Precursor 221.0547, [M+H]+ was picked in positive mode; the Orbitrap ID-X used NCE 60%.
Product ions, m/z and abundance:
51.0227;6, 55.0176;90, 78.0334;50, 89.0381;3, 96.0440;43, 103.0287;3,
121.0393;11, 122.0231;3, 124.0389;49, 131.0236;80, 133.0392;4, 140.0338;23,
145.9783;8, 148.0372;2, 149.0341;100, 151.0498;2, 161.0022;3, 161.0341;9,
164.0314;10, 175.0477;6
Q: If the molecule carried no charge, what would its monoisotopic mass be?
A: 220.0484
Q: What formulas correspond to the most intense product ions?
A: 149.0341 C7H5N2O2+, 131.0236 C7H3N2O+, 55.0176 C3H3O+
Q: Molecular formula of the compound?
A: C10H8N2O4
Q: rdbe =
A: 8
Q: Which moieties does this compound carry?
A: carboxylic acid, imide, pyridine
Q: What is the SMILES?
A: O=C(O)CCN1C(=O)c2cccnc2C1=O
